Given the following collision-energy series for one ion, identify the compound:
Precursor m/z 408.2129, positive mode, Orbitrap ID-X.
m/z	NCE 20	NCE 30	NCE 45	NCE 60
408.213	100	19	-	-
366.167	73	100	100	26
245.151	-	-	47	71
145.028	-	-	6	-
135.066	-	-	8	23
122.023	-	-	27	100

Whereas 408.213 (C21H26N7O2+) is the most intense fragment under gentle conditions, 122.023 (C6H4NO2+) prevails under harsh ones.
What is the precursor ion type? [M+H]+. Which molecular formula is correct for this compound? C21H25N7O2. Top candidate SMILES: O(c1ccc(C(=O)N2CC3CN(c4ccc5nnc(C)n5n4)CC3C2)cn1)C(C)C.
